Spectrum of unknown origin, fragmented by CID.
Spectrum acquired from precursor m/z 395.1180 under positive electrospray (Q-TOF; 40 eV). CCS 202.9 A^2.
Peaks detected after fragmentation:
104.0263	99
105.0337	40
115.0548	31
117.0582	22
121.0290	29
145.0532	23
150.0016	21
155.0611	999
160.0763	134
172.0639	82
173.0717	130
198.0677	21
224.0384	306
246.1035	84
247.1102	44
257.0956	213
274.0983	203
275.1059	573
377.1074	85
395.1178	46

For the [M+H]+ case the neutral comes to 395.1180 - 1.0073 = 394.1107 Da.
Elemental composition C20H18N4O3S (+1.9 ppm, RDBE 14), picked from 182 formulas within 10 ppm.
What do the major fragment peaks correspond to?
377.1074 C20H17N4O2S+, loss of water (H2O)
274.0983 C17H12N3O+, loss of C3H7NO2S
246.1035 C16H12N3+, loss of C4H7NO3S
224.0384 C10H10NO3S+, loss of C10H9N3
155.0611 C10H7N2+, loss of C10H12N2O3S
105.0337 C7H5O+, loss of C13H14N4O2S; benzoyl
Pieces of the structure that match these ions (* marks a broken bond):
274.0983 *c1ccc(C(=O)Nc2ccc(-c3ccccn3)cn2)cc1
224.0384 *C(=O)c1ccc(S(=O)(=O)NC2CC2)cc1
155.0611 *c1ccc(-c2ccccn2)cn1
105.0337 *C(=O)c1ccc(*)cc1
ID: O=C(Nc1ccc(-c2ccccn2)cn1)c1ccc(S(=O)(=O)NC2CC2)cc1  FORMULA: C20H18N4O3S
